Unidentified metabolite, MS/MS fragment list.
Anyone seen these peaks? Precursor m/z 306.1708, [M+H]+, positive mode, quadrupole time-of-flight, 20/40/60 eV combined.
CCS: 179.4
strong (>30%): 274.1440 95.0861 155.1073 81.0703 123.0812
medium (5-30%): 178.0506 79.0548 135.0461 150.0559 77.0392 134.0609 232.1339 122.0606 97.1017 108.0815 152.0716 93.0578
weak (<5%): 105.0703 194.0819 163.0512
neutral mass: 305.1627
fragments: 274.1440 C16H20NO3+, 155.1073 C9H15O2+, 95.0861 C7H11+
neutral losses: CH4O (methanol) to 274.1440
diagnostic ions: 77.0392 = phenyl
formula: C17H23NO4
rdbe: 7
smiles: COC1CCCC(CC(=O)Nc2ccc(C(=O)O)c(C)c2)C1
